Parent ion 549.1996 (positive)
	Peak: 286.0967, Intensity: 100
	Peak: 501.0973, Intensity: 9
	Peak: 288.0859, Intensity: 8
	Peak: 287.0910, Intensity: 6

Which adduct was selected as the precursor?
[2M+Na]+
Top-ranked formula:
C16H13N3O
MS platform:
Bruker timsTOF Pro 2
Collision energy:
20 eV
CCS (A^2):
229.9
